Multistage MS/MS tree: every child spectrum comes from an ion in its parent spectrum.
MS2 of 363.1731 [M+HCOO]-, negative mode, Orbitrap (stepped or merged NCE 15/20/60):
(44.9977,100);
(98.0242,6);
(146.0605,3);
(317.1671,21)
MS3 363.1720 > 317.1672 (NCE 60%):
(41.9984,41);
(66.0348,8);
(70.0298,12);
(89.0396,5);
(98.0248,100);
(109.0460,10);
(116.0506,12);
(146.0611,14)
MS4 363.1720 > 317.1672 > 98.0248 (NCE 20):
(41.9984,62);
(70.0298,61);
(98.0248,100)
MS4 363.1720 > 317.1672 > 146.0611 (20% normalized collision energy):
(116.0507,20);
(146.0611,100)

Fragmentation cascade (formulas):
C19H24FN2O4- -(CH2O2)-> C18H22FN2O2- -(C14H18FN)-> C4H4NO2-
C19H24FN2O4- -(CH2O2)-> C18H22FN2O2- -(C9H14FNO)-> C9H8NO-
Q: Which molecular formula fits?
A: C18H23FN2O2
Q: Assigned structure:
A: Cc1cccc(F)c1CNC(=O)C1CC(=O)N(C2CCCC2)C1
